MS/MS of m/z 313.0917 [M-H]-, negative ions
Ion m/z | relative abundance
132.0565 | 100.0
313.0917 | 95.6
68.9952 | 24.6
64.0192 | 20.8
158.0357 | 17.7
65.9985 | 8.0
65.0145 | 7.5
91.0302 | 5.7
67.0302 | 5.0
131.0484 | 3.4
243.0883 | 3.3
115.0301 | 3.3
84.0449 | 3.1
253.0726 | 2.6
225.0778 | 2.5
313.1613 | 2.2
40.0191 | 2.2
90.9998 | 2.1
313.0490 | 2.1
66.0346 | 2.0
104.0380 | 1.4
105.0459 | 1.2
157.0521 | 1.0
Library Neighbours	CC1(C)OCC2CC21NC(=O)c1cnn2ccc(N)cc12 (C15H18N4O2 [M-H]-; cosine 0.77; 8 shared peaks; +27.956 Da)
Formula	C13H13F3N4O2
Fragments	158.0357 C8H4N3O-; 132.0565 C7H6N3-; 68.9952 CF3-; 65.9985 C3NO-; 64.0192 C4H2N-
Smiles	Nc1ccn2ncc(C(=O)N3CCOC(C(F)(F)F)C3)c2c1
Instrument	Orbitrap ID-X, MSn scans merged into one pseudo-MS2
Collision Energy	stepped or merged NCE 20/40/45/60
